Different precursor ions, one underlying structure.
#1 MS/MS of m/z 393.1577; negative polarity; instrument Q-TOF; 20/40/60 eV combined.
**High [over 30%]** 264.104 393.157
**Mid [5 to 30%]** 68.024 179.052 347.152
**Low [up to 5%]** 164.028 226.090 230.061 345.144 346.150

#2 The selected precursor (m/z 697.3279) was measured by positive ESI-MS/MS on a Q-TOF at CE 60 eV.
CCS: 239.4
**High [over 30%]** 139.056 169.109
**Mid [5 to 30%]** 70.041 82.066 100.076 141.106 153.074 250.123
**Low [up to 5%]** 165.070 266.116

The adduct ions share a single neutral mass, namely 348.1595 from 393.1577 as [M+HCOO]-, 348.1603 from 697.3279 as [2M+H]+.
- Empirical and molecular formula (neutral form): C17H21FN4O3
- For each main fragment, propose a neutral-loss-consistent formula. from the [M+HCOO]- precursor, 347.152 C17H20FN4O3-, 264.104 C14H15FNO3-, 179.052 C10H8FO2-, 68.024 C2H2N3-
- Write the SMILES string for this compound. COc1ccc(CCC(=O)N2CCC(O)(Cn3ccnn3)C2)cc1F
